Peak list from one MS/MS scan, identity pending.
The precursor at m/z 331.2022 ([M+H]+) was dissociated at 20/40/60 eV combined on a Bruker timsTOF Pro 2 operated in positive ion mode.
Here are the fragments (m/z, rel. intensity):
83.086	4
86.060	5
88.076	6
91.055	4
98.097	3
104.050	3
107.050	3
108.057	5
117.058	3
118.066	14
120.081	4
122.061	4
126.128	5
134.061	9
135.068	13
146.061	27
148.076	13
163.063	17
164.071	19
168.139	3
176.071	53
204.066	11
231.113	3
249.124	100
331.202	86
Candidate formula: C19H26N2O3
Candidate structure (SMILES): C1(N(CC)C(=O)COc2ccc3c(c2)NC(=O)CC3)CCCCC1
